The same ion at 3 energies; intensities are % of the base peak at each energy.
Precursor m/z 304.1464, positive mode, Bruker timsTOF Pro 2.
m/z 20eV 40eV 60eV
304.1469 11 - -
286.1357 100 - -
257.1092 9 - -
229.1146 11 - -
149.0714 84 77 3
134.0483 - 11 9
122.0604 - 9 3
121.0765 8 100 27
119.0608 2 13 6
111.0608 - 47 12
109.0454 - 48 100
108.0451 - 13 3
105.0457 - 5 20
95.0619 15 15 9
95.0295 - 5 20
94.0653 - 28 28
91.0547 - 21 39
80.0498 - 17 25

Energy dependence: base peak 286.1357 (C16H17FN3O+) at low CE -> 109.0454 (C7H6F+) at high CE.
Adduct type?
[M+H]+
Label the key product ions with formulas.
286.1357 C16H17FN3O+; 149.0714 C8H9N2O+; 121.0765 C7H9N2+; 119.0608 C7H7N2+; 111.0608 C7H8F+; 109.0454 C7H6F+; 95.0295 C6H4F+; 94.0653 C6H8N+
Molecular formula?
C16H18FN3O2
Best-matching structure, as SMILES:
Cn1cc(C2CC2C(=O)NCc2ccc(CO)c(F)c2)cn1
